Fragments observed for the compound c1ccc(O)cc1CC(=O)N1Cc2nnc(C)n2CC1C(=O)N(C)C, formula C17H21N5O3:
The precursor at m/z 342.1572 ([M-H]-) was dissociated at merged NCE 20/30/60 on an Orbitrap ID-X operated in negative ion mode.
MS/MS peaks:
large [over 30%]: 208.1197 247.1083
medium [5 to 30%]: 95.0484 107.0497 109.0514 133.0289 135.0670 137.0464 163.0618 202.0503 297.0990 342.1572
